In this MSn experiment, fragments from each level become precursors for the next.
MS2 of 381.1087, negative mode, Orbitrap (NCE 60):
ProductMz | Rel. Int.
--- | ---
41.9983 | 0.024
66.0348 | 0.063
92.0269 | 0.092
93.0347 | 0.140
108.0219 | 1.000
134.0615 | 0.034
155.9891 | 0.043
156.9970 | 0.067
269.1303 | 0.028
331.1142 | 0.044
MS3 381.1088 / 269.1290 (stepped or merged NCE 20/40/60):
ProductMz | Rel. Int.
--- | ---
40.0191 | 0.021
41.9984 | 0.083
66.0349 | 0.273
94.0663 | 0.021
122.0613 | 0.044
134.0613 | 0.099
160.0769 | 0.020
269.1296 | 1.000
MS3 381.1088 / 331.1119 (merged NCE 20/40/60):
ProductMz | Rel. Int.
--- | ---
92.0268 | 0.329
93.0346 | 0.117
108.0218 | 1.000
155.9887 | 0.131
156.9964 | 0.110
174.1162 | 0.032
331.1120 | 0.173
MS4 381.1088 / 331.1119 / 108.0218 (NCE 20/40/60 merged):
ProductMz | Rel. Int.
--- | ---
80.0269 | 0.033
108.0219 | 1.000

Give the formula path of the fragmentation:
C18H19F2N2O3S-, minus CF2 gives C17H19N2O3S-
adduct: [M-H]-
formula: C18H20F2N2O3S
smiles: c1ccc(S(=O)(=O)Nc2cccc3c2CN(CCC)C3)c(OC(F)F)c1
